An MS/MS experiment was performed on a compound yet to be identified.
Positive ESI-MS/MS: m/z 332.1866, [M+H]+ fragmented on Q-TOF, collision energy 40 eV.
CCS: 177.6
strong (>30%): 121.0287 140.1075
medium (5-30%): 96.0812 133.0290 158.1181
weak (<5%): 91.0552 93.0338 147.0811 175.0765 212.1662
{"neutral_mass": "331.1784", "fragments": "158.1181 C8H16NO2+; 140.1075 C8H14NO+; 133.0290 C8H5O2+; 121.0287 C7H5O2+; 96.0812 C6H10N+", "formula": "C19H25NO4", "rdbe": "8", "smiles": "O=C(c1ccccc1OCC1CC1)N1CCCC(CCC(=O)O)C1", "name": "3-{1-[2-(cyclopropylmethoxy)benzoyl]piperidin-3-yl}propanoic acid"}
